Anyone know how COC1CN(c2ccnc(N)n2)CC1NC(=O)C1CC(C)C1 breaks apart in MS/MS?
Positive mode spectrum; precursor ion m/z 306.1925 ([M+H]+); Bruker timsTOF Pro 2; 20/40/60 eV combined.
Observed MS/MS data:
94.0404:6[C4H4N3+] 95.0469:4 111.0668:3[C4H7N4+] 123.0672:14[C5H7N4+] 134.0646:3 135.0670:12[C6H7N4+] 144.0559:8[C8H6N3+] 161.0829:35[C8H9N4+] 193.1090:17[C9H13N4O+] 210.1355:37[C9H16N5O+] 264.1459:14[C12H18N5O2+] 306.1929:100[C15H24N5O2+]
